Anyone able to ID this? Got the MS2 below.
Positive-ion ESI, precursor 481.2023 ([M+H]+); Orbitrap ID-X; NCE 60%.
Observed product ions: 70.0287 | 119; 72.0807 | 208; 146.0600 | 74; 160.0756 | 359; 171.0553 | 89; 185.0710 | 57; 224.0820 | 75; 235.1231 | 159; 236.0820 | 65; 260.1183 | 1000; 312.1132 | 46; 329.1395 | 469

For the [M+H]+ case the neutral comes to 481.2023 - 1.0073 = 480.1950 Da.
Formula: C24H28N6O3S, +1.4 ppm, RDBE 14 (one of 144 candidates at 5 ppm).
Working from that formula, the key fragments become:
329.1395 C20H17N4O+, loss of C4H12N2O2S
312.1132 C20H14N3O+, loss of C4H15N3O2S
224.0820 C13H10N3O+, loss of C11H19N3O2S
185.0710 C11H9N2O+, loss of C13H20N4O2S
171.0553 C10H7N2O+, loss of C14H22N4O2S
146.0600 C9H8NO+, loss of C15H21N5O2S
72.0807 C4H10N+, loss of C20H19N5O3S
Fragment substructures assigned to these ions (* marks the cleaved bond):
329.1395 *Cc1cccc(Nc2nccc(Oc3ccc4[nH]c(C)cc4c3)n2)c1
224.0820 *c1nccc(Oc2ccc3[nH]c(C)cc3c2)n1
146.0600 *Oc1ccc2[nH]c(C)cc2c1
72.0807 *CCN(C)C
Hit: Sulfatinib, C24H28N6O3S, C(CN(C)C)NS(=O)(=O)Cc1cccc(Nc2nccc(Oc3ccc4[nH]c(C)cc4c3)n2)c1
